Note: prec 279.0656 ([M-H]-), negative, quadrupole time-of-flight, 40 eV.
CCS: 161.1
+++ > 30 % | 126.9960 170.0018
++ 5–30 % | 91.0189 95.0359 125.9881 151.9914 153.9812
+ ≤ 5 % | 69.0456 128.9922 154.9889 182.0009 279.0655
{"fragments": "170.0018 C7H5ClNO2-; 126.9960 C6H4ClO-; 95.0359 C3H3N4-", "formula": "C12H13ClN4O2", "groups": "amide, phenol, benzene ring, aryl chloride", "smiles": "CCn1cnnc1CNC(=O)c1cc(Cl)ccc1O"}
